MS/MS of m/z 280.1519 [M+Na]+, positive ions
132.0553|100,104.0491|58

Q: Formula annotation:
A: C13H23NO4
Q: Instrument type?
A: Orbitrap ID-X
Q: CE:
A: 60% (normalized)
